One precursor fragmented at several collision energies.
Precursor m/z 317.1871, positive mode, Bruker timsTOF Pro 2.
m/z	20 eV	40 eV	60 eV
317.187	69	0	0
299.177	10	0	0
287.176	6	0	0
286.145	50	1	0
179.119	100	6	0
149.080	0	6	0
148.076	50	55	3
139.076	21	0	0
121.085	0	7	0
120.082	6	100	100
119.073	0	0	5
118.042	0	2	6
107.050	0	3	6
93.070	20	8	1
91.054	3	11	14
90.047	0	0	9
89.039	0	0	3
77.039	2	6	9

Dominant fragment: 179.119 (C10H15N2O+) at low energy, 120.082 (C8H10N+) at high energy.
Ion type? [M+H]+
Which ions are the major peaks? 286.145 C17H20NO3+; 179.119 C10H15N2O+; 148.076 C9H10NO+; 139.076 C8H11O2+; 120.082 C8H10N+; 93.070 C7H9+; 91.054 C7H7+
So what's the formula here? C18H24N2O3
Give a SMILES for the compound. CNC(=O)c1ccc(CN(C)C(=O)C2CC23CCOCC3)cc1
